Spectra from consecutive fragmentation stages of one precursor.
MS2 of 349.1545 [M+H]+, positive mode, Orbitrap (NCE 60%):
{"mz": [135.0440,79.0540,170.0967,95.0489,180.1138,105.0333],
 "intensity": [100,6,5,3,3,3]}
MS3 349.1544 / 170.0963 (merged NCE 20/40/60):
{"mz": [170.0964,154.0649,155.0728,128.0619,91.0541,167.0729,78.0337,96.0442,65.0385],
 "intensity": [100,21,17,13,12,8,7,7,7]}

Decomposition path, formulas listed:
C21H21N2O3+, minus C9H9NO3 gives C12H12N+
- Which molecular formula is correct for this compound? C21H20N2O3
- Structure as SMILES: Cc1ccc(-n2cccc2CC(=O)NCc2ccc3c(c2)OCO3)cc1
- So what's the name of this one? N-[(2H-1,3-BENZODIOXOL-5-YL)METHYL]-2-[1-(4-METHYLPHENYL)-1H-PYRROL-2-YL]ACETAMIDE
